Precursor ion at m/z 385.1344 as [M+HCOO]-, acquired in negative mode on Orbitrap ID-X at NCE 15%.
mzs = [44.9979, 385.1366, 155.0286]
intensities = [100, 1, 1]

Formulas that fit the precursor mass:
C12H19F3N4O4 (+1.1 ppm), C18H20N4OS (+1.2 ppm), C10H16N10O4 (+1.8 ppm), C13H24O10 (-2.2 ppm); 28 CHNOPSFCl formulas within 5 ppm
Anyone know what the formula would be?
C18H20N4OS
Functional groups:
urea, benzene ring, thiophene, pyrazole
Write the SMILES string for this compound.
c1cc(CCNC(=O)NCc2cccs2)ccc1-c1ccnn1C
State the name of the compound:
1-{2-[4-(1-methyl-1H-pyrazol-5-yl)phenyl]ethyl}-3-[(thiophen-2-yl)methyl]urea
